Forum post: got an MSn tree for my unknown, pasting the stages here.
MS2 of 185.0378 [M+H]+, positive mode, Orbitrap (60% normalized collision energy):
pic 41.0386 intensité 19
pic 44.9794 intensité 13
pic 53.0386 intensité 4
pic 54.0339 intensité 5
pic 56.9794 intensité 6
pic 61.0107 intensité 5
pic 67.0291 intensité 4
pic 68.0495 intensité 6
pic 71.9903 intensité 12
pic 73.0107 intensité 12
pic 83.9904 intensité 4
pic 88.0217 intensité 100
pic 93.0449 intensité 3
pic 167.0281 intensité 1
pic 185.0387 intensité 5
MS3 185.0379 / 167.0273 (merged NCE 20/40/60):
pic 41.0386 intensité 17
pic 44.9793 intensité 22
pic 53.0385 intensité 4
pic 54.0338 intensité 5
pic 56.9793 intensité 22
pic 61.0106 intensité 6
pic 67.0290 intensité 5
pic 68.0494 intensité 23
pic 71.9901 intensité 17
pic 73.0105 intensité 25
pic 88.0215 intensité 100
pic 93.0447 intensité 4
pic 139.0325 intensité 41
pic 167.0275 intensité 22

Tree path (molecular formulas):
C7H9N2O2S+, minus H2O gives C7H7N2OS+
{"formula": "C7H8N2O2S", "smiles": "O=C(O)c1csc(NC2CC2)n1"}
